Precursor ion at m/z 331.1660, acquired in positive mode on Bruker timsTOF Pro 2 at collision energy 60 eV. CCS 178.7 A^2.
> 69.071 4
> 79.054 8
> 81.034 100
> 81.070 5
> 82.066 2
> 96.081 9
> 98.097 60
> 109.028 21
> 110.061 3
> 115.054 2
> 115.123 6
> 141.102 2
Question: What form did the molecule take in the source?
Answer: [M+H]+
Question: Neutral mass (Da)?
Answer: 330.1580
Question: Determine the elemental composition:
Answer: C18H22N2O4
Question: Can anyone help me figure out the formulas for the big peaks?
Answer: 109.028 C6H5O2+, 98.097 C6H12N+, 81.034 C5H5O+
Question: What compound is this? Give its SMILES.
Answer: C1CCN(C(=O)Cc2ccoc2)CC1CNC(=O)Cc1ccoc1
